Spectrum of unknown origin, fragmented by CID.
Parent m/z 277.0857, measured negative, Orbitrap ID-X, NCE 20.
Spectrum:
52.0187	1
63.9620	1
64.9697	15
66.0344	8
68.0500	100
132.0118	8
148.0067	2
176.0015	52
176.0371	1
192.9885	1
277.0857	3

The [M-H]- assignment implies a neutral mass of 277.0857 + 1.0073 = 278.0930 Da.
We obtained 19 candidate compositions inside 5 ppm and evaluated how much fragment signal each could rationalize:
C11H11FN6O2 +0.8 ppm, 91%
C12H15N4O2P -1.0 ppm, 87%
C10H18N2O5S -2.4 ppm, 100%
C8H12F2N6O3 -3.3 ppm, 91%
The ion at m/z 64.9697 discriminates the candidates: C10H18N2O5S gives HO2S-, while C11H11FN6O2 offers no subformula.
With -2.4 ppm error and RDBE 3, C10H18N2O5S fits the fragments better than the alternatives.
Peak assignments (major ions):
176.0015 C5H6NO4S-, loss of C5H11NO
132.0118 C4H6NO2S-, loss of C6H11NO3
68.0500 C4H6N-, loss of C6H11NO5S
66.0344 C4H4N-, loss of C6H13NO5S
64.9697 HO2S-, loss of C10H16N2O3
Possible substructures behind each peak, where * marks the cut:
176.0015 *S(=O)(=O)NC(CC=C)C(=O)O
132.0118 *C(CC=C)NS(*)(=O)=O
68.0500 *NC(*)CC=C
66.0344 *NC(*)CC=C
Confirmed: C=CCC(NS(=O)(=O)N1CCOC(C)C1)C(=O)O (C10H18N2O5S).
